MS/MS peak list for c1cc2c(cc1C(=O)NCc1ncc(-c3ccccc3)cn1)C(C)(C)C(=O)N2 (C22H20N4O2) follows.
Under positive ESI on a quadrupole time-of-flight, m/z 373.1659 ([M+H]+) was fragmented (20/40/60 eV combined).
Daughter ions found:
**high [above 30% of base peak]** 188.071
**mid [5-30%]** 117.058 160.076 173.048 373.167
**low [below 5%]** 132.081 145.053
Collision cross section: 203.2
